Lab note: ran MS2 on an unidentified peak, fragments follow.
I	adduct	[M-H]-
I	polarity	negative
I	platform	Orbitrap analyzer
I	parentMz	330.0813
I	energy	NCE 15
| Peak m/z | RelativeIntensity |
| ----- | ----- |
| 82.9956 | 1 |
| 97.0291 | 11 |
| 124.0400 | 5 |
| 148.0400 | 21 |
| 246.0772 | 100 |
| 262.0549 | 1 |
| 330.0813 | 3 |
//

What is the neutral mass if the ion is [M-H]-? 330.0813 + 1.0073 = 331.0886 Da.
Accurate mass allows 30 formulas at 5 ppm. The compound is C17H17NO4S (+2.3 ppm, 10 rings plus double bonds).
Here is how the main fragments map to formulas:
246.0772 C13H12NO4-, loss of C4H4S
124.0400 C6H6NO2-, loss of C11H10O2S
97.0291 C5H5O2-, loss of C12H11NO2S
Likely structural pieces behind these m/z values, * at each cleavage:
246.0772 *C(O)(CNC(=O)c1cc(C)oc1C)c1ccoc1
97.0291 *C(*)(O)c1ccoc1
Candidate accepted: Cc1cc(C(=O)NCC(O)(c2ccoc2)c2cccs2)c(C)o1, C17H17NO4S.
